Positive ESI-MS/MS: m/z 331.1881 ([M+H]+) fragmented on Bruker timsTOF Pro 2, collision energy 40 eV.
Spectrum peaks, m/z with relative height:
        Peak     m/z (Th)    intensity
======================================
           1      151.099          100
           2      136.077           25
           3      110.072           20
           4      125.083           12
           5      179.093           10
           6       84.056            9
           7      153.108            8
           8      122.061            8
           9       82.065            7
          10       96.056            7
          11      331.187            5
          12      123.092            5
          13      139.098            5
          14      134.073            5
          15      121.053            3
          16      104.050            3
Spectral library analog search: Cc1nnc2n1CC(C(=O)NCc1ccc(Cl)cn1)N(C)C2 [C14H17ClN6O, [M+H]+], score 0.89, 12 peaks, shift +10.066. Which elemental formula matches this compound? C16H22N6O2. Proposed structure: COc1ncccc1CCNC(=O)C1Cn2c(C)nnc2CN1C.
